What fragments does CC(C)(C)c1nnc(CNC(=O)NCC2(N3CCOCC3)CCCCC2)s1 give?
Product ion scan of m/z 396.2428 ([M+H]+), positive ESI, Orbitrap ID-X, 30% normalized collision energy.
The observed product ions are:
MZ: [88.075, 112.112, 143.064, 172.090, 198.069, 225.159, 250.166, 309.174, 396.241]
intensity: [9, 6, 2, 100, 9, 20, 4, 13, 5]
ann: ["C4H10NO+", "C7H14N+", "C6H11N2S+", "C7H14N3S+", "C8H12N3OS+", "C12H21N2O2+", null, "C15H25N4OS+", "C19H34N5O2S+"]
